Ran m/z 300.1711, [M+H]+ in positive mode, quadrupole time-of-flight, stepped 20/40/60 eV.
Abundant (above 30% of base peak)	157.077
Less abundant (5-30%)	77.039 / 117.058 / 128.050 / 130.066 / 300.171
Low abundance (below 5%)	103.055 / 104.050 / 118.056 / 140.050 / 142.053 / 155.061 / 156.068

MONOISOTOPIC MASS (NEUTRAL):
299.1634
Which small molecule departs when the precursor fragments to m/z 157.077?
C7H13NO2
Which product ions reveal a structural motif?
77.039 = phenyl
Chemical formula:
C17H21N3O2
What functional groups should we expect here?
carboxylic acid; tertiary amine; benzene ring; piperidine; pyrazole
2D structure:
CC1C(C(=O)O)CCCN1Cc1cnn(-c2ccccc2)c1
